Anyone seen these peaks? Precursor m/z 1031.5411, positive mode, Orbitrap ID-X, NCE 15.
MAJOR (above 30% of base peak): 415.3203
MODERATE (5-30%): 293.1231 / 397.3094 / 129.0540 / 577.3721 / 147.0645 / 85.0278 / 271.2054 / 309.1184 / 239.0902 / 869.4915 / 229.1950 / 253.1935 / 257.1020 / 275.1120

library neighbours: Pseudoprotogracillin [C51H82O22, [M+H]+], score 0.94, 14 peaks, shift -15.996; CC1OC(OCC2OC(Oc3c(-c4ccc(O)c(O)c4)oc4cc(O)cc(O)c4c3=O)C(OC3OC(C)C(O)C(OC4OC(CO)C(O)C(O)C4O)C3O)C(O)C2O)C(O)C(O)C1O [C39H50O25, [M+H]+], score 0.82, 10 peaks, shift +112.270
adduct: [M+H]+
neutral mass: 1030.5349
formula: C51H82O21
class: Steroidal glycosides
np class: Terpenoids > Steroids
smiles: CC1=C(CCC(C)COC2OC(CO)C(O)C(O)C2O)OC2CC3C4CC=C5CC(OC6OC(CO)C(OC7OC(C)C(O)C(O)C7O)C(O)C6OC6OC(C)C(O)C(O)C6O)CCC5(C)C4CCC3(C)C12
name: Pseudoprotodioscin
reported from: Smilax china, Dioscorea panthaica, Smilax stans, Asparagus cochinchinensis and 7 more
